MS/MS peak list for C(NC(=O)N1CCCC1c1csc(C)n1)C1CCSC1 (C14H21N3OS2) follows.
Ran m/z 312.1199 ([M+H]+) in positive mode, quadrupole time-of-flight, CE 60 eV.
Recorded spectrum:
strong (>30%): 77.0390 94.0655 101.0423 111.0269 118.0655 152.0534
medium (5-30%): 67.0546 100.0221 112.0243 113.0271 137.0297 139.0453
Collision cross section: 172.5
